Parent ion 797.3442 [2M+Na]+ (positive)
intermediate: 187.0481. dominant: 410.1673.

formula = C18H24F3N3O3
fragments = 187.0481 C8H8N2NaO2+
rdbe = 7
smiles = COc1cccc(CNC(=O)N2CCC(C(F)(F)F)C3(CCOCC3)C2)n1
name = N-[(6-methoxypyridin-2-yl)methyl]-5-(trifluoromethyl)-9-oxa-2-azaspiro[5.5]undecane-2-carboxamide
instrument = Bruker timsTOF Pro 2
collision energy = 60 eV
ccs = 261.3
